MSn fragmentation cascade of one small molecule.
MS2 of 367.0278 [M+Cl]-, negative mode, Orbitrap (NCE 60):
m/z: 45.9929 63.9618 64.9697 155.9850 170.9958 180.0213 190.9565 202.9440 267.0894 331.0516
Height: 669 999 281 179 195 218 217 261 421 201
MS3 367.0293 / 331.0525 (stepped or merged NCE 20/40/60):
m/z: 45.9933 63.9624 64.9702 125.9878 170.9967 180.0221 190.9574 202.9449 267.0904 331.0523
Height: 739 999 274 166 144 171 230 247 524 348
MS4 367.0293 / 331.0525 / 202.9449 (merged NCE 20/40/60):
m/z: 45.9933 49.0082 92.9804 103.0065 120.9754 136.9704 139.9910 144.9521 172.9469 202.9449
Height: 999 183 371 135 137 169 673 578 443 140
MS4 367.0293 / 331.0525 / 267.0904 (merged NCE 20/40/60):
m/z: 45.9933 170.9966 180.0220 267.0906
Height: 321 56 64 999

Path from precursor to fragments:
C13H17Cl2N2O4S-, minus ClH gives C13H16ClN2O4S-, minus C7H14NO gives C6H2ClNO3S-
Which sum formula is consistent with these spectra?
C13H17ClN2O4S
Canonical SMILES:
CC1CCC(NS(=O)(=O)c2ccc(Cl)c([N+](=O)[O-])c2)CC1
